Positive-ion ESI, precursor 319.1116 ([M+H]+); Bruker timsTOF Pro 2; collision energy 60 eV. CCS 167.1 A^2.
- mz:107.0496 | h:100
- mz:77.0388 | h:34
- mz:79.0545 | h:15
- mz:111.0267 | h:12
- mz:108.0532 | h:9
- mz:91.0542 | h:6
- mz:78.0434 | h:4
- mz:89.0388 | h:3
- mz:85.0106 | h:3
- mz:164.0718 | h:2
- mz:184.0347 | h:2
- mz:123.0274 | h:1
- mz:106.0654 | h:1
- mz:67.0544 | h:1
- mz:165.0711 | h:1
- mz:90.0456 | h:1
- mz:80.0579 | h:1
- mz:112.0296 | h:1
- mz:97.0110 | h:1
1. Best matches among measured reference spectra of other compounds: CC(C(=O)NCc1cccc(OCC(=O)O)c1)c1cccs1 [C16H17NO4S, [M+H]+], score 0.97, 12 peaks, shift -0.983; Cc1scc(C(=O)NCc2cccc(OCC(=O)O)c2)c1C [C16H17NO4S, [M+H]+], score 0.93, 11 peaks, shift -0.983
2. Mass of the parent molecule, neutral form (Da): 318.1038
3. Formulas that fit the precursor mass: C11H21F3N2OS2 (-1.3 ppm), C16H18N2O3S (+1.6 ppm), C13H22N2O3S2 (-9.0 ppm); 64 CHNOPSFCl formulas within 10 ppm
4. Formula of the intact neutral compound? C16H18N2O3S
5. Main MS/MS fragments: 107.0496 C7H7O+, 79.0545 C6H7+, 77.0388 C6H5+
6. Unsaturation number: 9
7. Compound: N-{[3-(carbamoylmethoxy)phenyl]methyl}-2-(thiophen-2-yl)propanamide
8. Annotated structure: c1(CNC(=O)C(C)c2cccs2)cccc(OCC(N)=O)c1
